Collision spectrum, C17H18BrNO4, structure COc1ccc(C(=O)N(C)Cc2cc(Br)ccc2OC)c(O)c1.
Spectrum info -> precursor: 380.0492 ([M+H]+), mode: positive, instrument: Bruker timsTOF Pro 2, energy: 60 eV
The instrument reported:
ions <- data.frame(moz = c(80.026, 89.039, 90.047, 92.062, 93.033, 95.050, 105.034, 108.021, 120.057, 123.044, 151.039, 168.965, 198.977),
  intensity = c(31, 400, 937, 129, 27, 251, 22, 106, 54, 66, 735, 999, 88),
  ion = c("C5H4O+", "C7H5+", "C7H6+", "C7H8+", "C6H5O+", "C6H7O+", "C7H5O+", "C6H4O2+", "C8H8O+", "C7H7O2+", "C8H7O3+", "C7H6Br+", "C8H8BrO+"))
